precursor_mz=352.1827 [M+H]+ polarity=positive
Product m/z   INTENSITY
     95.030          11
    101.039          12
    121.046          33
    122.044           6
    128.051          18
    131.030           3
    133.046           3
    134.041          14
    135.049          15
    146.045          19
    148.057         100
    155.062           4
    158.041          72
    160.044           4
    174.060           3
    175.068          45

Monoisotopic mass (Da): 351.1747
Formula: C21H22FN3O
Deduced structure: Fc1ccc(-c2n[nH]cc2CNCC2CCOC2c2ccccc2)cc1
Give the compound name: {[3-(4-fluorophenyl)-1H-pyrazol-4-yl]methyl}({[(2R,3S)-2-phenyloxolan-3-yl]methyl})amine
MS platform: Bruker timsTOF Pro 2
Which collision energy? 60 eV
Collision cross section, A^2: 180.8
